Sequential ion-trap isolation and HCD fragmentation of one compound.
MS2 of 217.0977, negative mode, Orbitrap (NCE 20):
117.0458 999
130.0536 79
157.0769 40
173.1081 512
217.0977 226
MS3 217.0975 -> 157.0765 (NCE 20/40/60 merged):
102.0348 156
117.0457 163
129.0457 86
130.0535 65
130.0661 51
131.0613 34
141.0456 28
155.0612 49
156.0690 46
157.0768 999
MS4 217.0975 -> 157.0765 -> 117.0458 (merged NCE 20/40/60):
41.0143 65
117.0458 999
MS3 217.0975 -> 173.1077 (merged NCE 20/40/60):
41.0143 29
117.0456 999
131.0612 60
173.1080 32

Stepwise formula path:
C12H13N2O2- -(C2H4O2)-> C10H9N2- -(C3H4)-> C7H5N2-
C12H13N2O2- -(CO2)-> C11H13N2-
State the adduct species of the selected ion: [M-H]-
Provide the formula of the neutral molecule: C12H14N2O2
Deduced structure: CC(C)C(C(=O)O)n1cnc2ccccc21
